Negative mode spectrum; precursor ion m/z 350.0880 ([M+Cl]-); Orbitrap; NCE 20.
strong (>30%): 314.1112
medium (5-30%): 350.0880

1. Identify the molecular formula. C14H16F3N3O2
2. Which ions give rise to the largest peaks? 314.1112 C14H15F3N3O2-
3. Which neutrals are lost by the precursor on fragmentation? ClH (hydrogen chloride) to 314.1112
4. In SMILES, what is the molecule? O=C(NCC(=O)NC1CCNC1)c1cccc(C(F)(F)F)c1
